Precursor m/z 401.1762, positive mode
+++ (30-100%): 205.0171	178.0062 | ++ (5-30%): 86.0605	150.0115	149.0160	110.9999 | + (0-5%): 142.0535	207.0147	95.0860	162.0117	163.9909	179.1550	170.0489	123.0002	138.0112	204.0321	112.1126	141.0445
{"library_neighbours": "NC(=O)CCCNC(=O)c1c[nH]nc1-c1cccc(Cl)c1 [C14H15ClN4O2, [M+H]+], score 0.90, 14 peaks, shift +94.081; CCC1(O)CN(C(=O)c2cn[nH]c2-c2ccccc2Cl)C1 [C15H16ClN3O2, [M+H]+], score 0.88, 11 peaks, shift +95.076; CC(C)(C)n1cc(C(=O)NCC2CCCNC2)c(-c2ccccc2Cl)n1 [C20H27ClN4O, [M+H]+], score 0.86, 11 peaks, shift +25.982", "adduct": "[M+H]+", "formula": "C21H25ClN4O2", "groups": "amide, benzene ring, piperazine, pyrazole, aryl chloride", "smiles": "CC(=O)N1CCN(C(=O)c2c[nH]nc2-c2cccc(Cl)c2)CC12CCCCC2", "instrument": "Bruker timsTOF Pro 2", "collision_energy": "60 eV", "ccs": "193.0"}
